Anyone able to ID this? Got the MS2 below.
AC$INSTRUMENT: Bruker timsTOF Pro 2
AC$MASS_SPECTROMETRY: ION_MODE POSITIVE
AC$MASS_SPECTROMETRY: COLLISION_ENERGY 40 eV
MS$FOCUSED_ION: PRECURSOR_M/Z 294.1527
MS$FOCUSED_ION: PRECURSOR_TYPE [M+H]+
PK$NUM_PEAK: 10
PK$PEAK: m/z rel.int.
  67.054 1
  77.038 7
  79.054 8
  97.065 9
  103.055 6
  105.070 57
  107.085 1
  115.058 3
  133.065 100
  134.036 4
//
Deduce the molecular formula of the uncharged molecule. C16H23NO2S. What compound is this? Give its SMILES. CSC1(CNC(=O)c2ccc(C)cc2C)CCOCC1.
